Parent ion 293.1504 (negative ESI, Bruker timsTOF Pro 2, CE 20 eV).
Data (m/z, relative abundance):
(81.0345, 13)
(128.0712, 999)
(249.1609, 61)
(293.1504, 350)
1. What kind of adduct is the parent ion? [M-H]-
2. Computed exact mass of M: 294.1580
3. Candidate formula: C15H22N2O4
4. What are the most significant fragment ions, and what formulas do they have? 249.1609 C14H21N2O2-; 128.0712 C6H10NO2-
5. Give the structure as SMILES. N1(C(=O)Cc2c(CC)noc2CC)CCC(C)(C(=O)O)C1
